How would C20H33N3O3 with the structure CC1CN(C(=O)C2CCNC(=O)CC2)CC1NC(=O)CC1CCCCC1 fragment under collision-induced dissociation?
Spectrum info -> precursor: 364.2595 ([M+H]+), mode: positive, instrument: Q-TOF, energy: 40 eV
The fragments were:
<mz>84.0809 97.1016 101.1075 112.0760 140.0711 225.1967 240.1709 364.2582</mz>
<abundance>614 338 1000 819 704 953 612 536</abundance>
